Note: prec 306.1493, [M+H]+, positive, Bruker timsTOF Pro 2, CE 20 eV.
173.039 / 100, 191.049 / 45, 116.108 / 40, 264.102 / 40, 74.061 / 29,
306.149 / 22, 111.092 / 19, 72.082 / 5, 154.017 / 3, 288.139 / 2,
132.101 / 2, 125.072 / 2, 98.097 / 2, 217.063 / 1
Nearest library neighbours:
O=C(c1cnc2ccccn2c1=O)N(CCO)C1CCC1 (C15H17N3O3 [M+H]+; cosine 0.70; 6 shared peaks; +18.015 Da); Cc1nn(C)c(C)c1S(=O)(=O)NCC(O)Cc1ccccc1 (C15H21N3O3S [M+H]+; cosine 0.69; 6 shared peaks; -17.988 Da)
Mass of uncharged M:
305.1409
Write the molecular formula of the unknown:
C12H23N3O4S
Deduced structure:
Cc1nn(C)c(C)c1S(=O)(=O)N(CC(O)CO)C(C)C
